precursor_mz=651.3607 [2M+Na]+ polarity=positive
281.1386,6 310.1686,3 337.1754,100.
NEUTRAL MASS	314.1855
FORMULA	C16H22N6O
PRECURSOR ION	C32H44N12NaO2+
FRAGMENTS	337.1754 C16H22N6NaO+
SMILES	C1CC1c1cn(CC2CCCN2C(=O)Cc2ccn(C)n2)nn1
INSTRUMENT	Bruker timsTOF Pro 2
COLLISION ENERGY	20/40/60 eV combined
CCS	241.7
